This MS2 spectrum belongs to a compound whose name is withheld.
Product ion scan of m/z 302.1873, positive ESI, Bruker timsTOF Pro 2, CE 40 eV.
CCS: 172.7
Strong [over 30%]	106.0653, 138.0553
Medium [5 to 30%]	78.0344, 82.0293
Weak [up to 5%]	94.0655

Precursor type [M+H]+; M(neutral) = 302.1873 - 1.0073 = 301.1800 Da.
Mass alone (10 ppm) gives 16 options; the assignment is C17H23N3O2, error +3.3 ppm, RDBE 8.
Key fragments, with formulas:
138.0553 C7H8NO2+, loss of C10H16N2
106.0653 C7H8N+, loss of C10H16N2O2
82.0293 C4H4NO+, loss of C13H20N2O
78.0344 C5H4N+, loss of C12H20N2O2
Likely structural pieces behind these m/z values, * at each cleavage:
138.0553 *C(=O)c1c(C)noc1CC
106.0653 *CCc1ccccn1
82.0293 *c1onc(C)c1*
78.0344 *c1ccccn1
The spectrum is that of 5-ethyl-3-methyl-N-propyl-N-[2-(pyridin-2-yl)ethyl]-1,2-oxazole-4-carboxamide, C17H23N3O2, SMILES CCCN(CCc1ccccn1)C(=O)c1c(C)noc1CC.
